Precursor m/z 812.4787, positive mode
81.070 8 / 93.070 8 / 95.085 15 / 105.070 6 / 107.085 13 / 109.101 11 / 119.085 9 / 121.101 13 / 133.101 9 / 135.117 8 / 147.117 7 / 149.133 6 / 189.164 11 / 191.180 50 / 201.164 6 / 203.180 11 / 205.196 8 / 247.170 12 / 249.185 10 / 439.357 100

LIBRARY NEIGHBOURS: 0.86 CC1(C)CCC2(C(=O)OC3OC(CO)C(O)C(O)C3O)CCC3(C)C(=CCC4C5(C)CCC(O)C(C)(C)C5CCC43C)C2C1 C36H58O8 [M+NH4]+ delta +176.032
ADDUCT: [M+NH4]+
FORMULA: C42H66O14
FRAGMENTS: 439.357 C30H47O2+; 191.180 C14H23+; 121.101 C9H13+; 107.085 C8H11+; 95.085 C7H11+
CLASS: Terpene glycosides
NP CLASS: Terpenoids > Triterpenoids > Oleanane triterpenoids
NAME: Wedelin
SMILES: CC1(C)CCC2(C(=O)OC3OC(CO)C(O)C(O)C3O)CCC3(C)C(=CCC4C5(C)CCC(OC6OC(C(=O)O)C(O)C(O)C6O)C(C)(C)C5CCC43C)C2C1
REPORTED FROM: Panax japonicus, Chenopodium quinoa, Panax stipuleanatus and 3 more
INSTRUMENT: Orbitrap ID-X
COLLISION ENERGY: stepped or merged NCE 15/20/60
